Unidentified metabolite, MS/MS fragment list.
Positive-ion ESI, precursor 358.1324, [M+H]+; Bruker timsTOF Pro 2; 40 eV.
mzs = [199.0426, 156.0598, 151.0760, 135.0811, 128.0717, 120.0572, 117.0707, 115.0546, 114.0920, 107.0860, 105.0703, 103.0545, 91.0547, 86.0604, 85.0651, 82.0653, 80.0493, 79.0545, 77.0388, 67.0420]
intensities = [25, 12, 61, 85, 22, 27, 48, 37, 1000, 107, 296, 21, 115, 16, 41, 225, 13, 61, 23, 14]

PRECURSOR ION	C16H24NO6S+
FRAGMENTS	114.0920 C6H12NO+, 105.0703 C8H9+, 82.0653 C5H8N+
FORMULA	C16H23NO6S
GROUPS	carboxylic acid, methoxy, sulfonamide, benzene ring, pyrrolidine
SMILES	COCC1(C(=O)O)CCCN1S(=O)(=O)c1ccc(OC)c(C)c1C
